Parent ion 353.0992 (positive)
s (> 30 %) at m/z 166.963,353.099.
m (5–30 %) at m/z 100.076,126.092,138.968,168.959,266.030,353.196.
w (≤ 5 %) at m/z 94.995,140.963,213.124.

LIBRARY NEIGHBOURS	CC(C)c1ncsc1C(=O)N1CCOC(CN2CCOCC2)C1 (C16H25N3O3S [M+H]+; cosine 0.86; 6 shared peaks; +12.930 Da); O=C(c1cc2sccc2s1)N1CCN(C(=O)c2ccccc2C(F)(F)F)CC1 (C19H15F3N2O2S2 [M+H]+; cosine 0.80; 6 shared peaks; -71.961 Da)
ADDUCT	[M+H]+
NEUTRAL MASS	352.0915
CANDIDATE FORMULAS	C16H20N2O3S2 (+1.1 ppm), C11H12F4N6O3 (+3.5 ppm), C14H25O4PS2 (-3.6 ppm), C10H17ClN6O6 (+6.0 ppm); 121 CHNOPSFCl formulas within 10 ppm
FORMULA	C16H20N2O3S2
PRECURSOR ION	C16H21N2O3S2+
SMILES	O=C(c1cc2sccc2s1)N1CCOC(CN2CCOCC2)C1
NAME	2-[(morpholin-4-yl)methyl]-4-{thieno[3,2-b]thiophene-2-carbonyl}morpholine
INSTRUMENT	Bruker timsTOF Pro 2
COLLISION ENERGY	20/40/60 eV combined
CCS	177.8
